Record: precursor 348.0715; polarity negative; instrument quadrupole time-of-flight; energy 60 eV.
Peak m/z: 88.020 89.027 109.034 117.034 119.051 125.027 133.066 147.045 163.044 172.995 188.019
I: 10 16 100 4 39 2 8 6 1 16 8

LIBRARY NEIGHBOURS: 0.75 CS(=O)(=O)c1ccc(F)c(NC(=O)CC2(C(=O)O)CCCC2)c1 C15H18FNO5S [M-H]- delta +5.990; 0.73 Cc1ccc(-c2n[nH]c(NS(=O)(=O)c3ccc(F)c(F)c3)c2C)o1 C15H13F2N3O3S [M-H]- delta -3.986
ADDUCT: [M-H]-
FORMULA: C17H16FNO4S
SMILES: CS(=O)(=O)c1ccc(NC(=O)C2COc3ccccc3C2)cc1F
